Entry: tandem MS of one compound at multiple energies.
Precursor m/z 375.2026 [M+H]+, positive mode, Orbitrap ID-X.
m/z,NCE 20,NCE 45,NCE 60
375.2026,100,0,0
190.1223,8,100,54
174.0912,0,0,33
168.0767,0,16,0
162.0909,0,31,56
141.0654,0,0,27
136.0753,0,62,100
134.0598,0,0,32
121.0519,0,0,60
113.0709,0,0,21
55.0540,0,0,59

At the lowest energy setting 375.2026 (C19H27N4O4+) is the base peak; at the highest, 136.0753 (C8H10NO+) is.
{"formula": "C19H26N4O4", "smiles": "COc1ccccc1N1CCC(NC(=O)CN2C(=O)NC(C)(C)C2=O)CC1"}
